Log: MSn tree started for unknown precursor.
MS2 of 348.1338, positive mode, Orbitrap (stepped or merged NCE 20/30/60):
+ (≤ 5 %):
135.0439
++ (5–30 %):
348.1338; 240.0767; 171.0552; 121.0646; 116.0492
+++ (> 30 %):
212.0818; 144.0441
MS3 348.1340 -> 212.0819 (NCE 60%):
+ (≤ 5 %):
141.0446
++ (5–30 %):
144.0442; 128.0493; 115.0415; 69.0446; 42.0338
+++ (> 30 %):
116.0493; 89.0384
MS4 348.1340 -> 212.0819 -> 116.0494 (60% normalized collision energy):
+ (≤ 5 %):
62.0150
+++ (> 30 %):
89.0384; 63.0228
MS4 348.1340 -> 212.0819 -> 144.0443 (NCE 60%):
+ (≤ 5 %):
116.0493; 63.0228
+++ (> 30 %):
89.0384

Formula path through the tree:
C20H18N3O3+ -(C8H8O2)-> C12H10N3O+ -(C4H4N2O)-> C8H6N+
Adduct	[M+H]+
Formula	C20H17N3O3
Smiles	c1cc(C(=O)Cn2c(-c3nnc(C)o3)cc3ccccc32)ccc1OC
